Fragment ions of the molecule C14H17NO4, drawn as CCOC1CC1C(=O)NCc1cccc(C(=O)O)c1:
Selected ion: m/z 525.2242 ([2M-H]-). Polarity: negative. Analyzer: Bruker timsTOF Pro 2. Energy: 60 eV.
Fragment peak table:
104.051 4
128.072 55
132.044 3
162.092 100
188.071 19
190.087 35
218.118 19
262.109 39
CCS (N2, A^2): 224.3
